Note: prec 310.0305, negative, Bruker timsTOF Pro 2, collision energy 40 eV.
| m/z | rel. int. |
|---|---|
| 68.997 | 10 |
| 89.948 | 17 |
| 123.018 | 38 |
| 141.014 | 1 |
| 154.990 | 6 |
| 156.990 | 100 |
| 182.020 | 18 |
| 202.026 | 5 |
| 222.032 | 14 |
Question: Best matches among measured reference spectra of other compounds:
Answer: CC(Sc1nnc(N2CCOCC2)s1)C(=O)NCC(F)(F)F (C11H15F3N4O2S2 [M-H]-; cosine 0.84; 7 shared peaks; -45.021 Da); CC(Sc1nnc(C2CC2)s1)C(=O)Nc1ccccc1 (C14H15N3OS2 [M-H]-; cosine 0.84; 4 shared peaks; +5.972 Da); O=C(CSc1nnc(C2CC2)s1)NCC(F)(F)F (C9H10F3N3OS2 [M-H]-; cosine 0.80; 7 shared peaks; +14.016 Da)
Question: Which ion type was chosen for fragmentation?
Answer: [M-H]-
Question: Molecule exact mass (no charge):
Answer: 311.0374
Question: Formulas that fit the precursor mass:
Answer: C10H12F3N3OS2 (+1.2 ppm), C11H12ClF2NO5 (+1.8 ppm), C7H13F4N3O2S2 (-2.4 ppm), C8H12ClFN5O3P (+8.8 ppm); 73 CHNOPSFCl formulas within 10 ppm
Question: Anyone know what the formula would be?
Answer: C10H12F3N3OS2
Question: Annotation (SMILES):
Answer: CC(Sc1nnc(C2CC2)s1)C(=O)NCC(F)(F)F
Question: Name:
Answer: 2-[(5-cyclopropyl-1,3,4-thiadiazol-2-yl)sulfanyl]-N-(2,2,2-trifluoroethyl)propanamide
